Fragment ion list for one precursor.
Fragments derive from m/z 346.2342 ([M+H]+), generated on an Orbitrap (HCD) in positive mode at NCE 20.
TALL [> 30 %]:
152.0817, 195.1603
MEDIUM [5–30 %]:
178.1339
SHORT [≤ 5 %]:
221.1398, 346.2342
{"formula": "C17H27N7O", "smiles": "CCCn1nccc1NC(=O)NC1CCCN(c2cc(C)nn2C)C1"}
